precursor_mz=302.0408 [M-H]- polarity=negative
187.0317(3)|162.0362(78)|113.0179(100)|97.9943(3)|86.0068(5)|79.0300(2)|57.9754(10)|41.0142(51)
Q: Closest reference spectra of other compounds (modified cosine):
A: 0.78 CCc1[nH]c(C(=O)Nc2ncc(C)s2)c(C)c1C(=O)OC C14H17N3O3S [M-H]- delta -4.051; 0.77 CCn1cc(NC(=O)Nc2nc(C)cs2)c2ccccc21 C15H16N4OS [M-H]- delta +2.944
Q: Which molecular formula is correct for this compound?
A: C14H10FN3O2S
Q: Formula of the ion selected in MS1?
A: C14H9FN3O2S-
Q: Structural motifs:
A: amide; benzene ring; pyridine; thiazole; aryl fluoride
Q: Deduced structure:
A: Cc1cnc(NC(=O)c2c[nH]c3c(F)cccc3c2=O)s1
Q: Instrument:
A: Orbitrap ID-X
Q: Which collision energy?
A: 60% (normalized)
